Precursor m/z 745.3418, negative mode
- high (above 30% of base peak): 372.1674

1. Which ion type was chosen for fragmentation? [2M-H]-
2. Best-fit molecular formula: C18H23N5O4
3. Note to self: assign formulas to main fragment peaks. 372.1674 C18H22N5O4-
4. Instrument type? Bruker timsTOF Pro 2
5. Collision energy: 20 eV
6. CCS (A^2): 255.8
